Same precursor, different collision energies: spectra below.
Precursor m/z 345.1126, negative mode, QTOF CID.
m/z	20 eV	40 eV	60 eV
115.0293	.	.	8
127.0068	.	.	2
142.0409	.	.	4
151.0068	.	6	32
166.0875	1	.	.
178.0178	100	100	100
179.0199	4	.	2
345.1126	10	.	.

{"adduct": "[M-H]-", "formula": "C17H19ClN4O2", "smiles": "CC(NC(=O)C1CCCC1)C(=O)Nc1ccc2cc(Cl)cnc2n1"}
